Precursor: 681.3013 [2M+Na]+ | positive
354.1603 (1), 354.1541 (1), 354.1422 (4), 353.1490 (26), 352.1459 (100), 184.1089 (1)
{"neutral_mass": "329.1562", "formula": "C18H23N3OS", "smiles": "Cc1csc(C(C)NC(=O)N(C)CC2(c3ccccc3)CC2)n1", "instrument": "Bruker timsTOF Pro 2", "collision_energy": "20/40/60 eV combined", "ccs": "254.6"}
